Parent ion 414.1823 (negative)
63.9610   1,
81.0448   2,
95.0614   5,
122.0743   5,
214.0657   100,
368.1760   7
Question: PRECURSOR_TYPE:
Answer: [M+HCOO]-
Question: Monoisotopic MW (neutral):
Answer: 369.1835
Question: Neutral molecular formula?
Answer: C16H27N5O3S
Question: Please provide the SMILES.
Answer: CCN(CCNC(=O)N1CCS(=O)(=O)CC1c1cnn(C)c1)C1CC1
Question: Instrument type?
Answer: Bruker timsTOF Pro 2
Question: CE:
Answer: stepped 20/40/60 eV
Question: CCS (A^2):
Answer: 197.5
